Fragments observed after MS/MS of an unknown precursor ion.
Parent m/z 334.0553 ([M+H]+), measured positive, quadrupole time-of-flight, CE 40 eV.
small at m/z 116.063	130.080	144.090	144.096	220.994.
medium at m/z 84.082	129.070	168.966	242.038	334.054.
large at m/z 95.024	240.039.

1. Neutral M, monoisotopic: 333.0477
2. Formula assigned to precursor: C15H17BrN3O+
3. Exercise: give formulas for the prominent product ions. 240.039 C11H15BrN+, 129.070 C10H9+, 95.024 C4H3N2O+
4. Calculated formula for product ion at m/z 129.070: C10H9+
5. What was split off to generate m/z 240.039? C4H2N2O
6. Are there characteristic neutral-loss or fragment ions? 84.082 = tetrahydropyridinium (piperidine type)
7. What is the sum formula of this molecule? C15H16BrN3O
8. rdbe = 9
9. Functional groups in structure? amide; benzene ring; piperidine; pyrazole; aryl bromide
10. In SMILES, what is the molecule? O=C(c1cn[nH]c1)N1CCC(c2ccc(Br)cc2)CC1
